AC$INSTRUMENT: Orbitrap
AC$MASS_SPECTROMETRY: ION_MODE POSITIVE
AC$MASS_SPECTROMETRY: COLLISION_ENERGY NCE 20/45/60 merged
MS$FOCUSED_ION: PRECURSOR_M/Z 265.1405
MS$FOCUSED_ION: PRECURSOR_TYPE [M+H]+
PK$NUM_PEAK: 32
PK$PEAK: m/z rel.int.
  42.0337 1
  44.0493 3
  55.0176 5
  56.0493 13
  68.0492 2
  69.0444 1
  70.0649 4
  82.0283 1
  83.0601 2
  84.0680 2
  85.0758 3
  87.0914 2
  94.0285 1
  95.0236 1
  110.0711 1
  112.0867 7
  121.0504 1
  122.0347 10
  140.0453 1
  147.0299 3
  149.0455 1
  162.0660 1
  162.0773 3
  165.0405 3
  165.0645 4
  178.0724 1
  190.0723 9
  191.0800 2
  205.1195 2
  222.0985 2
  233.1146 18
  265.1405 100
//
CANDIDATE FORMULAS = C11H16N6O2 (-0.9 ppm), C16H18F2O (+2.5 ppm), C6H16F4N6O (+4.0 ppm), C10H20N2O6 (+4.1 ppm); 6 CHNOPSFCl formulas within 5 ppm
FORMULA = C11H16N6O2
PRECURSOR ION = C11H17N6O2+
FRAGMENTS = 233.1146 C10H13N6O+, 190.0723 C8H8N5O+, 165.0645 C6H7N5O+, 147.0299 C6H3N4O+, 85.0758 C4H9N2+, 70.0649 C4H8N+, 56.0493 C3H6N+, 44.0493 C2H6N+
SMILES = COCc1cc(=O)n2[nH]c(N3CCNCC3)nc2n1
